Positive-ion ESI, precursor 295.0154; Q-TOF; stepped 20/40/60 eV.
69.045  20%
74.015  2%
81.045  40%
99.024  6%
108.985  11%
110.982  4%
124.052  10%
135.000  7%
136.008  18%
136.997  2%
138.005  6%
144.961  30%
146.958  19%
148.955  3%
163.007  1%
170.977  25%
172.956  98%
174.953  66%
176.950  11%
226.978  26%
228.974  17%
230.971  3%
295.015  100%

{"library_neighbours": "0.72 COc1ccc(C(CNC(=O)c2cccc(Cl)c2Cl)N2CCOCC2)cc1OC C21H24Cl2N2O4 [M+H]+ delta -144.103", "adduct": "[M+H]+", "neutral_mass": "294.0075", "formula": "C12H8Cl2N4O", "fragments": "226.978 C9H5Cl2N2O+; 144.961 C6H3Cl2+; 108.985 C6H2Cl+; 81.045 C4H5N2+; 69.045 C3H5N2+", "rdbe": "10", "smiles": "Clc1ccc(-c2nnc(Cn3ccnc3)o2)c(Cl)c1"}
